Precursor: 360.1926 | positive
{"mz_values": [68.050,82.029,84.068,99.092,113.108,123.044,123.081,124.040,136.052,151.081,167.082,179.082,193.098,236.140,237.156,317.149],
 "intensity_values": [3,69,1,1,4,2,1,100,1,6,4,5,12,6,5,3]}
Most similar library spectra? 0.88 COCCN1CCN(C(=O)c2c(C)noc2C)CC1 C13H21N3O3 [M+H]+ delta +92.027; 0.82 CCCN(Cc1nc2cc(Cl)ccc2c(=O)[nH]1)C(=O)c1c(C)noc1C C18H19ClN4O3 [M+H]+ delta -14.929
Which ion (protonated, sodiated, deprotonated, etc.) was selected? [M+H]+
Possible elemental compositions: C12H31ClN5O3P (+0.1 ppm), C15H32F2NO2PS (-1.7 ppm), C19H25N3O4 (+2.3 ppm), C17H30NO5P (-2.3 ppm), C16H27ClFN5O (-9.7 ppm); 49 CHNOPSFCl formulas within 10 ppm
Provide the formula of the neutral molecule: C19H25N3O4
Precursor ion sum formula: C19H26N3O4+
Anyone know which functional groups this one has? amide; methoxy; tertiary amine; benzene ring; piperazine
Candidate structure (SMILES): COc1ccc(OCCN2CCN(C(=O)c3c(C)noc3C)CC2)cc1
Compound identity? 1-(3,5-dimethyl-1,2-oxazole-4-carbonyl)-4-[2-(4-methoxyphenoxy)ethyl]piperazine
Instrument: Bruker timsTOF Pro 2
CE: 40 eV
CCS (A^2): 195.8
